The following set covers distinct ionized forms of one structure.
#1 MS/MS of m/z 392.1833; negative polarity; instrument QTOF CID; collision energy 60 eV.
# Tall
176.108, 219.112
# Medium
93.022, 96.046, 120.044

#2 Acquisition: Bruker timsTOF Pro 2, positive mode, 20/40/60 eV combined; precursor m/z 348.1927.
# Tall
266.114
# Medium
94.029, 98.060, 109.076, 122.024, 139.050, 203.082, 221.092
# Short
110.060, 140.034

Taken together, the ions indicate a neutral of 347.1851 from 392.1833 as [M+HCOO]-, 347.1854 from 348.1927 as [M+H]+.
FORMULA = C18H25N3O4
FRAGMENTS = from the [M+H]+ precursor, 266.114 C12H16N3O4+, 221.092 C11H13N2O3+, 139.050 C6H7N2O2+, 122.024 C6H4NO2+, 94.029 C5H4NO+
SMILES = NC(=O)C1(O)CCN(C(=O)c2ccnc(OC3CCCCC3)c2)CC1
